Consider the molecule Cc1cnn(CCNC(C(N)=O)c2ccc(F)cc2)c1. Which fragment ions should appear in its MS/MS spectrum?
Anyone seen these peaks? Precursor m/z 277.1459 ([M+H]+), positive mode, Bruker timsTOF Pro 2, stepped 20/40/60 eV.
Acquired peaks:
(97.045,29) = C6H6F+, (103.055,22), (123.061,38) = C8H8F+, (124.056,100) = C7H7FN+, (150.072,61) = C9H9FN+, (195.094,20) = C10H12FN2O+
(232.125,76) = C13H15FN3+, (277.146,25) = C14H18FN4O+
Collision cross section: 162.3
